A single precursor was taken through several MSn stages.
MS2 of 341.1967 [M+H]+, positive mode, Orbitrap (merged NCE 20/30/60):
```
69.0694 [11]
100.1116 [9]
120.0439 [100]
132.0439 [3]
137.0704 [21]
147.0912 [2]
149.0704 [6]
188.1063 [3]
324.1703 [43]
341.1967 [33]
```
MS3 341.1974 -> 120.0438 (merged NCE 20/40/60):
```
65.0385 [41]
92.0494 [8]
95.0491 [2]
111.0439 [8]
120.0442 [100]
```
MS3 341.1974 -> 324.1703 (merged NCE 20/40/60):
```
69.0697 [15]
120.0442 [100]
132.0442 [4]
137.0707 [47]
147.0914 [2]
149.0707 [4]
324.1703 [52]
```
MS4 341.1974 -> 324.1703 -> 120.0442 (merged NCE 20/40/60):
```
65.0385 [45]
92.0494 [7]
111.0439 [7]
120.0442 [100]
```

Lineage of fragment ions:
C19H25N4O2+ -(C12H19N3O)-> C7H6NO+
C19H25N4O2+ -(H3N)-> C19H22N3O2+ -(C12H16N2O)-> C7H6NO+
Q: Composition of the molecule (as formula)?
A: C19H24N4O2
Q: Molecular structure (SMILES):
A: N=C(N)c1ccc(OCCCCCOc2ccc(C(=N)N)cc2)cc1
Q: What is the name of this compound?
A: pentamidine
